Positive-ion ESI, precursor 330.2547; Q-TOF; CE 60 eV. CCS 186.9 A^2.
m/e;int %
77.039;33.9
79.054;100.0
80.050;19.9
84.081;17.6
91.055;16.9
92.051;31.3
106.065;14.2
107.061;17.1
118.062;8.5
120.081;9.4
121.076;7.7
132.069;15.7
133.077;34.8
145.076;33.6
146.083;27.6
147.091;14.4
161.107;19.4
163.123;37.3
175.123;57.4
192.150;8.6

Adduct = [M+H]+
Formula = C20H31N3O
Name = (3aR,5S,6aS)-5-methoxy-N-{[6-(piperidin-1-yl)pyridin-3-yl]methyl}-octahydropentalen-2-amine
Smiles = N1(c2ccc(CNC3CC4CC(OC)CC4C3)cn2)CCCCC1
